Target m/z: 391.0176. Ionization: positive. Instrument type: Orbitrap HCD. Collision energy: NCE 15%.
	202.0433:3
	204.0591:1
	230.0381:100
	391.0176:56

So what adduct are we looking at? [M+H]+. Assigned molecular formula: C17H12Cl2N4OS. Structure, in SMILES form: C(=O)(CSc1ccc(-c2cccnc2)nn1)Nc1cc(Cl)ccc1Cl.
